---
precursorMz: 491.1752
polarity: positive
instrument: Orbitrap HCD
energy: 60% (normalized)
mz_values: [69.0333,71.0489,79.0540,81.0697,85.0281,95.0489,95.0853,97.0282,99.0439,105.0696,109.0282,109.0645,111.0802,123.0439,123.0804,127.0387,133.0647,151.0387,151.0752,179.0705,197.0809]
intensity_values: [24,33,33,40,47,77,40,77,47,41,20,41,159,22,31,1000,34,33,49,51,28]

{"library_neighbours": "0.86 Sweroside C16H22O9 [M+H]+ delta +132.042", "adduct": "[M+H]+", "candidate_formulas": "C21H30O13 (-1.5 ppm), C17H35ClN4O6S2 (-1.5 ppm), C18H31FO14 (-3.8 ppm); 186 CHNOPSFCl formulas within 5 ppm", "formula": "C21H30O13", "rdbe": "7", "class": "Carbohydrates and carbohydrate conjugates", "name": "6'-O-beta-D-Apiofuranosylsweroside", "smiles": "OC1C(OCC2OC(OC3OC=C4C(=O)OCCC4C3C=C)C(O)C(O)C2O)OCC1(O)CO", "main_family": "Caprifoliaceae"}
